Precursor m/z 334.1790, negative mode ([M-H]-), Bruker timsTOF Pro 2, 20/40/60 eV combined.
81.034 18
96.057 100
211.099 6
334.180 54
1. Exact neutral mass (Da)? 335.1858
2. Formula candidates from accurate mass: C18H21N7 (+1.3 ppm), C10H22F5N7 (+1.8 ppm), C12H25F4N3O3 (+9.2 ppm); 29 CHNOPSFCl formulas within 10 ppm
3. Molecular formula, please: C18H21N7
4. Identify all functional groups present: pyridine, pyrimidine
5. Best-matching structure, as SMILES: CCc1nncn1CCNc1nc(-c2cccnc2)nc2c1CCC2
6. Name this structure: N-[2-(3-ethyl-4H-1,2,4-triazol-4-yl)ethyl]-2-(pyridin-3-yl)-5H,6H,7H-cyclopenta[d]pyrimidin-4-amine
